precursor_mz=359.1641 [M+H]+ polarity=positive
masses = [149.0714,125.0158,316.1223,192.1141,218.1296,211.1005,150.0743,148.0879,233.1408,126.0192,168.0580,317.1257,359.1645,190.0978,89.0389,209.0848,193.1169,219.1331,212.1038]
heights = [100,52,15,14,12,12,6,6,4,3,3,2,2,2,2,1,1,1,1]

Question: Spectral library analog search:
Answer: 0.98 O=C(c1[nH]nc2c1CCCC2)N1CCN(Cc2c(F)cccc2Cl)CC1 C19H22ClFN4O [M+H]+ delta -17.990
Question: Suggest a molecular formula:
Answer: C19H23ClN4O
Question: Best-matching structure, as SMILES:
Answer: O=C(c1[nH]nc2c1CCCC2)N1CCN(Cc2ccccc2Cl)CC1
Question: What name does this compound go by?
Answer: 3-{4-[(2-chlorophenyl)methyl]piperazine-1-carbonyl}-4,5,6,7-tetrahydro-2H-indazole
Question: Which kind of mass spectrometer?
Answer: Bruker timsTOF Pro 2
Question: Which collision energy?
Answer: 40 eV
Question: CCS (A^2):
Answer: 190.8
